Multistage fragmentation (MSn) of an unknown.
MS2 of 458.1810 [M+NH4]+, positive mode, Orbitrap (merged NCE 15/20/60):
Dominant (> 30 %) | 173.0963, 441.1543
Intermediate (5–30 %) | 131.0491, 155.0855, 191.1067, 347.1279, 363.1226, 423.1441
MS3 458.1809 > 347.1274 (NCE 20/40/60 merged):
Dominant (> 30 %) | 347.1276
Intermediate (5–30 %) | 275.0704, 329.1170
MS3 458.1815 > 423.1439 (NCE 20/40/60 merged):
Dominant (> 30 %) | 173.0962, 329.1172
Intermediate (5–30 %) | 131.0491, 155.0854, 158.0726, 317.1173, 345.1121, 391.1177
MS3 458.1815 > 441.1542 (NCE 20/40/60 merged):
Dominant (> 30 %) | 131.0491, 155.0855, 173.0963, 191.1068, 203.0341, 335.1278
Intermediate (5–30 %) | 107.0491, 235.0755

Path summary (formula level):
C24H28NO8+ -(C2H9NO4)-> C22H19O4+
C24H28NO8+ -(H5NO)-> C24H23O7+
C24H28NO8+ -(H3N)-> C24H25O8+
Formula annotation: C24H24O8
Class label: Fatty Acyls / Fatty acid esters
Identify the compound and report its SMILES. C1(c2ccc(O)cc2)=C(O)C(=O)OC1(Cc1ccc(O)c(CC2OC2(C)C)c1)C(=O)OC
Known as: Butyrolactone III
